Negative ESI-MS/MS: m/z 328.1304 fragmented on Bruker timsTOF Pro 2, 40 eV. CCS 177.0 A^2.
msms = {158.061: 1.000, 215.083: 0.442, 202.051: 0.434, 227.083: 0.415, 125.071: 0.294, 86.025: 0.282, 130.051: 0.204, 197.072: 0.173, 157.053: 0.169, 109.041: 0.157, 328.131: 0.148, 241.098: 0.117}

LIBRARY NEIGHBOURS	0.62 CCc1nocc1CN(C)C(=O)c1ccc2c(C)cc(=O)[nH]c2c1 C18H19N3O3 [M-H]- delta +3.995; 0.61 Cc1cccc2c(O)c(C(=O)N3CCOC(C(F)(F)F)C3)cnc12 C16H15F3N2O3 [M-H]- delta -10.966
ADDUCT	[M-H]-
NEUTRAL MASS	329.1376
CANDIDATE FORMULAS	C17H19N3O4 (+0.4 ppm), C13H23F3NO3P (+2.8 ppm), C11H28N3O2PS2 (+4.9 ppm), C16H24ClNO4 (-5.2 ppm), C11H21F2N3O6 (-6.6 ppm); 49 CHNOPSFCl formulas within 10 ppm
FORMULA	C17H19N3O4
FRAGMENTS	227.083 C13H11N2O2-, 215.083 C12H11N2O2-, 158.061 C10H8NO-, 125.071 C6H9N2O-, 86.025 C3H4NO2-
SMILES	CNC(=O)C1CN(C(=O)c2cnc3c(C)cccc3c2O)CCO1
NAME	4-(4-hydroxy-8-methylquinoline-3-carbonyl)-N-methylmorpholine-2-carboxamide
